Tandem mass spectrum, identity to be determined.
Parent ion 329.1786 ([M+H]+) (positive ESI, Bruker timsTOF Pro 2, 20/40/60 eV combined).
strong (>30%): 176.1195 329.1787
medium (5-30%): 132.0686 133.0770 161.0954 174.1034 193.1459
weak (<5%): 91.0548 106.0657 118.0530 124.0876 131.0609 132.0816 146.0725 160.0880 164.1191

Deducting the [M+H]+ adduct from the precursor gives 329.1786 - 1.0073 = 328.1713 Da.
Mass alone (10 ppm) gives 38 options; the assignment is C18H21FN4O, error +4.2 ppm, RDBE 10.
Fragment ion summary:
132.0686 C8H8N2+, loss of C10H14FN2O
131.0609 C8H7N2+, loss of C10H15FN2O
118.0530 C7H6N2+, loss of C11H16FN2O
Match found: C18H21FN4O / CN(C)c1ccc(C2CCCN2C(=O)Cc2ccccc2F)nn1
